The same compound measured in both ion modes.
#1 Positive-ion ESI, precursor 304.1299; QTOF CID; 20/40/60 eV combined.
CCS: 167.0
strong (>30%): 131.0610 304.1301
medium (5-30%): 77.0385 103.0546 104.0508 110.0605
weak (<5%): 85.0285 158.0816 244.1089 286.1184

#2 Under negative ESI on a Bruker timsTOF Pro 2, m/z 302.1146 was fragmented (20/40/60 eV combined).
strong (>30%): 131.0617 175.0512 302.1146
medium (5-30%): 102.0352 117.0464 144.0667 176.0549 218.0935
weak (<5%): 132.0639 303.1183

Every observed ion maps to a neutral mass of 303.1226 from 304.1299 as [M+H]+; 303.1219 from 302.1146 as [M-H]-.
{"formula": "C15H17N3O4", "fragments": "from the [M+H]+ precursor, 158.0816 C7H12NO3+, 131.0610 C8H7N2+, 110.0605 C6H8NO+, 104.0508 C7H6N+, 77.0385 C6H5+", "smiles": "O=C(O)CC1CN(C(=O)Cn2ncc3ccccc32)CCO1"}
